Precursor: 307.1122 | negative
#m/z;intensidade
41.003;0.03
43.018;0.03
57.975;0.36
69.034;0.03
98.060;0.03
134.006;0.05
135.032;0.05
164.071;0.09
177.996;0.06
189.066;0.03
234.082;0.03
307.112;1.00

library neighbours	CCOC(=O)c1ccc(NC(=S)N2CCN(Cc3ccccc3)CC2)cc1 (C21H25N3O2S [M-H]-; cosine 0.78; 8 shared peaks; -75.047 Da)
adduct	[M-H]-
neutral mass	308.1195
formula	C15H20N2O3S
rdbe	7
smiles	c1(C(=O)OCC)ccc(NC(=S)N2CCC(O)CC2)cc1
instrument	Orbitrap ID-X
collision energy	merged NCE 20/60
